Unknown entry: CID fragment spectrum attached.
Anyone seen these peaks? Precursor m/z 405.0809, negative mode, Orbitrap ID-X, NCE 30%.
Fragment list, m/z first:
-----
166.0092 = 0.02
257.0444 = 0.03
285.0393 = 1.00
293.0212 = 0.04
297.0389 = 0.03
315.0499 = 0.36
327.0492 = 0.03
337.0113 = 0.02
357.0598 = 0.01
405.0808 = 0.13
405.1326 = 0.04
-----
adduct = [M-H]-
formula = C19H18O10
name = Lancerin
smiles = O=c1c2cc(O)ccc2oc2c(C3OC(CO)C(O)C(O)C3O)c(O)cc(O)c12
